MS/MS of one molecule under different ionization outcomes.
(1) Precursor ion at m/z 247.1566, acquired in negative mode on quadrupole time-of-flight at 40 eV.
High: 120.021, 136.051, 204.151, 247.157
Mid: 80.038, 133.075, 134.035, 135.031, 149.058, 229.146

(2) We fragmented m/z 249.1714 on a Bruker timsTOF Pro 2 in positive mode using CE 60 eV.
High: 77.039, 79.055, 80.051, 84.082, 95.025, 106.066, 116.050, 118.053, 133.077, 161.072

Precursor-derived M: 248.1639 from 247.1566 as [M-H]-, 248.1641 from 249.1714 as [M+H]+.
Question: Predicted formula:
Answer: C13H20N4O
Question: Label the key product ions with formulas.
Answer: from the [M+H]+ precursor, 133.077 C8H9N2+; 106.066 C7H8N+; 84.082 C5H10N+; 80.051 C5H6N+; 77.039 C6H5+
Question: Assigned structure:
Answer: C(N)(=O)c1cn[nH]c1C1CCCCN1CC1CC1
